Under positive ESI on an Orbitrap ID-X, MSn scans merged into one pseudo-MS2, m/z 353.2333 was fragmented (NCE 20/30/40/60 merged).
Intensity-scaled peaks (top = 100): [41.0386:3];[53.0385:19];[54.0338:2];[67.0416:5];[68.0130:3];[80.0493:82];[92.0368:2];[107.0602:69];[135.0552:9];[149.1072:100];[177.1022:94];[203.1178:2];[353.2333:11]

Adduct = [M+H]+
Neutral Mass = 352.2263
Fragments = 177.1022 C10H13N2O+; 149.1072 C9H13N2+; 80.0493 C5H6N+
Formula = C21H28N4O
Smiles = CCCn1ncc(C(=O)NCC2CCN(c3ccccc3)C2)c1C1CC1
